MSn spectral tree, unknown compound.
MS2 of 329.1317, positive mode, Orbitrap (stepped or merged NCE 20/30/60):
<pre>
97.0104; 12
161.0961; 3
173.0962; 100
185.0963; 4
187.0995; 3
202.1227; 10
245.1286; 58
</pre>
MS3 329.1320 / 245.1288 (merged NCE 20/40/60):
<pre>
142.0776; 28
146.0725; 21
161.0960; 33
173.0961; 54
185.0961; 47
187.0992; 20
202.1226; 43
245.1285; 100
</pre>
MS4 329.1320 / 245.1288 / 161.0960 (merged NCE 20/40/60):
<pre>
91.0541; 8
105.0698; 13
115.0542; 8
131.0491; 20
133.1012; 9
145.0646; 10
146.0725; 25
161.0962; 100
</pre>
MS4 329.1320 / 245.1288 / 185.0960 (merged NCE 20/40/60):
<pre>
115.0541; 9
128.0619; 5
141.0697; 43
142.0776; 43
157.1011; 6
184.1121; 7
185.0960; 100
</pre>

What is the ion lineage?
C18H21N2O2S+, minus C4H4S gives C14H17N2O2+, minus C3H4N2O gives C11H13O+
C18H21N2O2S+, minus C4H4S gives C14H17N2O2+, minus CH4N2O gives C13H13O+
{"adduct": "[M+H]+", "formula": "C18H20N2O2S", "smiles": "Cc1cc2c(cc1C)OC1(C)CC2NC(=O)N1Cc1cccs1"}
